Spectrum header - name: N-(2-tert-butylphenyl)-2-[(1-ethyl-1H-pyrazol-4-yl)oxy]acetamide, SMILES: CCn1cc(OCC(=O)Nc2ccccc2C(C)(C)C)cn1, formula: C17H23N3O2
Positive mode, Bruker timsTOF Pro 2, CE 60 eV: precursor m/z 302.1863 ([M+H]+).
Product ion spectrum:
85.0404 19 C3H5N2O+
91.0549 26
106.0657 100 C7H8N+
113.0717 17 C5H9N2O+
132.0813 28 C9H10N+
134.0608 22 C8H8NO+
134.0970 30 C9H12N+
158.0970 39 C11H12N+
Ion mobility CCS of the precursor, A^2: 181.3
